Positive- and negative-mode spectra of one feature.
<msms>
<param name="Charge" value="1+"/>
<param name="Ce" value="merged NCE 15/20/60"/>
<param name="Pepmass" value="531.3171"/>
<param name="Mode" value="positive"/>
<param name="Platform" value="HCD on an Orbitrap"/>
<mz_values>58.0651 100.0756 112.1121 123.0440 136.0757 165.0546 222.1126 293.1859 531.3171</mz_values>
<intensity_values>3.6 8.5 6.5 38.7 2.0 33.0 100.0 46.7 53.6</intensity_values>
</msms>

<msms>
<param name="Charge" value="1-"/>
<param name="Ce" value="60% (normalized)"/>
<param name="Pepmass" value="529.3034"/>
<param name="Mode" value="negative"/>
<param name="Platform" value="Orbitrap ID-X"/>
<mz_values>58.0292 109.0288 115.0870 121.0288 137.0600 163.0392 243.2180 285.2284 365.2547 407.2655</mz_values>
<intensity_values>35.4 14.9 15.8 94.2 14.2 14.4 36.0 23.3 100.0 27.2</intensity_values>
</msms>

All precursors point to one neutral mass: 530.3098 from 531.3171 as [M+H]+; 530.3107 from 529.3034 as [M-H]-.
FORMULA: C28H42N4O6
FRAGMENTS: from the [M-H]- precursor, 407.2655 C21H35N4O4-; 365.2547 C19H33N4O3-; 243.2180 C12H27N4O-; 121.0288 C7H5O2-; 58.0292 C2H4NO-
CLASS: Benzenoids > Phenols
NAME: Kukoamine A
SMILES: O=C(CCc1ccc(O)c(O)c1)NCCCNCCCCNCCCNC(=O)CCc1ccc(O)c(O)c1
